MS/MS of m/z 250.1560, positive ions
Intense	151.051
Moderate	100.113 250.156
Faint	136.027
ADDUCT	[M+H]+
CANDIDATE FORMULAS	C12H24ClNO2 (-3.3 ppm), C13H19N3O2 (+4.0 ppm), C8H20ClN7 (+7.4 ppm); 6 CHNOPSFCl formulas within 10 ppm
FORMULA	C13H19N3O2
GROUPS	methoxy; urea; pyridine; piperidine
SMILES	COc1ccc(NC(=O)N2CCCC(C)C2)cn1
NAME	N-(6-methoxypyridin-3-yl)-3-methylpiperidine-1-carboxamide
INSTRUMENT	Bruker timsTOF Pro 2
COLLISION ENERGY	20 eV
CCS	162.5
